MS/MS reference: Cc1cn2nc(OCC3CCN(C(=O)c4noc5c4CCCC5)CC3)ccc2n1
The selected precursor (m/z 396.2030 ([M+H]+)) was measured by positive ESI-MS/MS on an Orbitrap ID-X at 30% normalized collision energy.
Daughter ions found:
- 98.0960/0.141 = C6H12N+
- 150.0658/0.119 = C7H8N3O+
- 247.1434/1.000 = C14H19N2O2+
- 299.1135/0.218
- 396.2028/0.032 = C21H26N5O3+
